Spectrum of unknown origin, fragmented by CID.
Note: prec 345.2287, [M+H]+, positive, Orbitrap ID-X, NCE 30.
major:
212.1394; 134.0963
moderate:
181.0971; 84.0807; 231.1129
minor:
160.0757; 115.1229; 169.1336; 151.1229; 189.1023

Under [M+H]+, neutral M equals 345.2287 - 1.0073 = 344.2214 Da.
How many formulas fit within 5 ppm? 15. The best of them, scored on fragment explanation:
C19H28N4O2 +0.6 ppm, 100%
C9H26F2N10O2 +1.7 ppm, 64%
C16H29FN4O3 -2.7 ppm, 93%
C14H29ClN8 +3.1 ppm, 28%
C17H33N2O3P -4.2 ppm, 43%
Best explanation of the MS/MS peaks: C19H28N4O2 (+0.6 ppm, RDBE 8).
Peak-by-peak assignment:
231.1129 C13H15N2O2+, loss of C6H14N2
212.1394 C10H18N3O2+, loss of C9H11N
181.0971 C9H13N2O2+, loss of C10H16N2
134.0963 C9H12N+, loss of C10H17N3O2
84.0807 C5H10N+, loss of C14H19N3O2; tetrahydropyridinium (piperidine type)
Compound: CNC1CCCN(C(=O)CCNC(=O)N2CCc3ccccc3C2)C1; Formula: C19H28N4O2
